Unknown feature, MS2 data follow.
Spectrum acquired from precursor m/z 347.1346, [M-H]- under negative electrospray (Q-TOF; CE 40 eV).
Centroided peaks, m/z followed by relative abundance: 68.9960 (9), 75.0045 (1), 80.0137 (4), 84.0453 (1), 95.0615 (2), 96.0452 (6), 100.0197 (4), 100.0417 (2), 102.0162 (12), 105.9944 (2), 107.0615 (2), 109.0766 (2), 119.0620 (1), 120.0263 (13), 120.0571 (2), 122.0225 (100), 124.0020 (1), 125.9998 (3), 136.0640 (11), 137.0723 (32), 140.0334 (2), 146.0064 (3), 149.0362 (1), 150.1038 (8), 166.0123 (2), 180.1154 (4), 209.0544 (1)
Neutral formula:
C14H19F3N4O3
Canonical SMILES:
N(CC(F)(F)F)C(=O)CC(=O)N1CCOCC1c1c(C)n[nH]c1C
What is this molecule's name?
3-[3-(3,5-dimethyl-1H-pyrazol-4-yl)morpholin-4-yl]-3-oxo-N-(2,2,2-trifluoroethyl)propanamide
